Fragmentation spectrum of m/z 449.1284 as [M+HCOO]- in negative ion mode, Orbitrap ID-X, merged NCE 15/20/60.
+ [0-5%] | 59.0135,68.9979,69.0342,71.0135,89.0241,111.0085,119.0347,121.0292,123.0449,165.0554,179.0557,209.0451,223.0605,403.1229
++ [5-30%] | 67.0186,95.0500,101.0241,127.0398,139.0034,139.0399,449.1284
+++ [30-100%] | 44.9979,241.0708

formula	C17H24O11
smiles	OC1C(O)C(CO)OC(OC2OC=C(C(=O)OC)C3(O)C(=O)CC(C)C23)C1O
name	Hastatoside
reported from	Verbena officinalis, Penstemon secundiflorus, Verbena hastata and others
